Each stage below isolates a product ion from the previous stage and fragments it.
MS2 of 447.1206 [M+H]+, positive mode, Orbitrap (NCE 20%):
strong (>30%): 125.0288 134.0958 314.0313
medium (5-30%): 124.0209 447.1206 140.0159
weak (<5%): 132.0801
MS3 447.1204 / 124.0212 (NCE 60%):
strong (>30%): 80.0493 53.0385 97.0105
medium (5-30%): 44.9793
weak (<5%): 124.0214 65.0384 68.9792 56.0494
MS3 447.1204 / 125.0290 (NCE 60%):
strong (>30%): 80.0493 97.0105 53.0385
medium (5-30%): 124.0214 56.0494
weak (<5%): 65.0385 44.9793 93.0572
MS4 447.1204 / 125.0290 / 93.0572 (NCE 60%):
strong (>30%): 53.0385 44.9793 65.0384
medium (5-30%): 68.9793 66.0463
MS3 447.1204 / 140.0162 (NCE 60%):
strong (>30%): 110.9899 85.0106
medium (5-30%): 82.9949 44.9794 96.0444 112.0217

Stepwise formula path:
C22H24FN2O3S2+, minus C16H18FNO3S gives C6H6NS+
C22H24FN2O3S2+, minus C16H17FNO3S gives C6H7NS+, minus S gives C6H7N+
C22H24FN2O3S2+, minus C16H18FNO2S gives C6H6NOS+
Q: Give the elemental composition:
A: C22H23FN2O3S2
Q: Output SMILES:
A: O=S(=O)(NCC(c1cccs1)N1CCc2ccccc2C1)c1cc(F)ccc1OC
